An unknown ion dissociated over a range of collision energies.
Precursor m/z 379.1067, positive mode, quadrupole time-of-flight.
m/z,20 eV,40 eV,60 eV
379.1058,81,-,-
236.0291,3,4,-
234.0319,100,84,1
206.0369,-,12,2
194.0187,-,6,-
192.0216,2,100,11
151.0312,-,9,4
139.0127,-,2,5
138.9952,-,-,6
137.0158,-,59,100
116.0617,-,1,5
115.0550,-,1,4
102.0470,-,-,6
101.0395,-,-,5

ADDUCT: [M+H]+
FRAGMENTS: 234.0319 C12H9ClNO2+, 206.0369 C11H9ClNO+, 192.0216 C10H7ClNO+
FORMULA: C18H19ClN2O5
SMILES: O=C(O)CC1CN(C(=O)CCc2ncc(-c3ccccc3Cl)o2)CCO1
